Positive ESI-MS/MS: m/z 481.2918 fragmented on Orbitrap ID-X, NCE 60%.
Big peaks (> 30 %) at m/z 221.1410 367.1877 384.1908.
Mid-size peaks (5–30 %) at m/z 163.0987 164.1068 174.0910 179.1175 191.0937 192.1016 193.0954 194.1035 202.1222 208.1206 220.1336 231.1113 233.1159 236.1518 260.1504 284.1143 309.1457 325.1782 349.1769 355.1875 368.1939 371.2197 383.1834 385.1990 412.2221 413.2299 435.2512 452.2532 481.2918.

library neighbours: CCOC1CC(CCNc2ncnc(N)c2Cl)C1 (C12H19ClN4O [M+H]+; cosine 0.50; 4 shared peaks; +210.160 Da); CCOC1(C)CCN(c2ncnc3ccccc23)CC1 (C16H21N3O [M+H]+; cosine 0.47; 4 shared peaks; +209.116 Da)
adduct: [M+H]+
neutral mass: 480.2849
formula: C26H36N6O3
fragments: 384.1908 C19H24N6O3+, 383.1834 C19H23N6O3+, 367.1877 C19H23N6O2+
class: Piperidines / Phenylpiperidines
smiles: CCOc1cc(N2CCC(O)CC2)ccc1Nc1ncc2c(n1)N(C1CCCC1)CCC(=O)N2C
name: Mps1-IN-2
